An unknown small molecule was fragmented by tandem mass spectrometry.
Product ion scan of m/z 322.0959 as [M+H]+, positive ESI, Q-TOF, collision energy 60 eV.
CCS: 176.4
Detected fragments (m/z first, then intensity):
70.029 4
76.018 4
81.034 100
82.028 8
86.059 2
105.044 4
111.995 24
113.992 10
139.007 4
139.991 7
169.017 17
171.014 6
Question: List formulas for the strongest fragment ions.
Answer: 169.017 C7H6ClN2O+, 139.991 C6H3ClNO+, 111.995 C5H3ClN+, 105.044 C6H5N2+, 82.028 C4H4NO+, 81.034 C5H5O+, 76.018 C5H2N+, 70.029 C3H4NO+
Question: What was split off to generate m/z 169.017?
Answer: C8H11NO2
Question: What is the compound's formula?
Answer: C15H16ClN3O3
Question: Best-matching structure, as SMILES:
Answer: O=C(c1cnc(NCc2ccco2)c(Cl)c1)N1CCOCC1
